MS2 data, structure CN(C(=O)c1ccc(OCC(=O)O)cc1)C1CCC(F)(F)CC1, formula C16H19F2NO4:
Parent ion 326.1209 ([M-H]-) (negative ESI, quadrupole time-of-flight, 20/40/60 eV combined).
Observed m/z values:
268.1162   100 = C14H16F2NO2-
92.0272   9 = C6H4O-
120.0218   7 = C7H4O2-
93.0353   7
150.0566   7 = C8H8NO2-
326.1211   6 = C16H18F2NO4-
148.0410   5 = C8H6NO2-
248.1100   5
Ion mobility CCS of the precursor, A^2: 171.7
